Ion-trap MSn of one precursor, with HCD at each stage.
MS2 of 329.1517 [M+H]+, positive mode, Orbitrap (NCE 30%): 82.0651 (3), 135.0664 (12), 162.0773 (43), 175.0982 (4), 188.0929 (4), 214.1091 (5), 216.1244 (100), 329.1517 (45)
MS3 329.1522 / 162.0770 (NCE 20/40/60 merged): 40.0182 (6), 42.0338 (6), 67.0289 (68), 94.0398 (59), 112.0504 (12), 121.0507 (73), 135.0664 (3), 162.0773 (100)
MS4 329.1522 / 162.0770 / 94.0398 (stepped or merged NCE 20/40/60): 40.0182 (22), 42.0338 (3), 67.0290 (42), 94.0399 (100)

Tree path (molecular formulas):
C16H18FN6O+, minus C9H10FNO gives C7H8N5+
- Which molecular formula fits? C16H17FN6O
- Propose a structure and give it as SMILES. Cc1nnc2c(N3CCC(COc4ccc(F)cn4)C3)nccn12
- Name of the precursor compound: 5-fluoro-2-[(1-{3-methyl-[1,2,4]triazolo[4,3-a]pyrazin-8-yl}pyrrolidin-3-yl)methoxy]pyridine
